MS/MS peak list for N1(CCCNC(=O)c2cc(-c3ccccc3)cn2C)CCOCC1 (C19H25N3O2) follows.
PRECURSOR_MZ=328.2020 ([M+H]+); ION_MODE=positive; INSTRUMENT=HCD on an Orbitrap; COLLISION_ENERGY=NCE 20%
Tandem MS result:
STRONG | 171.1129	241.1336	328.2020
MEDIUM | 184.0760
